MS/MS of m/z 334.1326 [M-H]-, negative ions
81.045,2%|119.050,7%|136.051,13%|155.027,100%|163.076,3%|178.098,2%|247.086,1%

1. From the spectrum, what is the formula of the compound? C17H22ClN3O2
2. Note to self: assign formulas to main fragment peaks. 155.027 C8H8ClO-, 136.051 C6H6N3O-, 119.050 C8H7O-
3. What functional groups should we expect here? amide; benzene ring; pyrazole; aryl chloride
4. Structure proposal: Cc1cc(OC(C)C(=O)Nc2c(C)nn(C)c2C)cc(C)c1Cl
5. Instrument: Bruker timsTOF Pro 2
6. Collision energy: 60 eV
7. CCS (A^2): 185.3
